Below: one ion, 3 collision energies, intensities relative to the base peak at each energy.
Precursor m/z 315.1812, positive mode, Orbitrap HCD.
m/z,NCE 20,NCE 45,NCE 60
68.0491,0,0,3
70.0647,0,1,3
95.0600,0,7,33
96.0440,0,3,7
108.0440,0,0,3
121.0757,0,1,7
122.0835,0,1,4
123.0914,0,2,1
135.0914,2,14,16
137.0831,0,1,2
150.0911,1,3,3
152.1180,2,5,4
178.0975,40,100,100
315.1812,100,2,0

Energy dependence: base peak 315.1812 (C17H23N4O2+) at low CE -> 178.0975 (C9H12N3O+) at high CE.
1. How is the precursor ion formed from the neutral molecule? [M+H]+
2. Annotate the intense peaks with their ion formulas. 178.0975 C9H12N3O+, 135.0914 C8H11N2+, 95.0600 C5H7N2+
3. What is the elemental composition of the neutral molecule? C17H22N4O2
4. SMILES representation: CCOc1ccc(NC(=O)N2CC(Cn3cc(C)cn3)C2)cc1
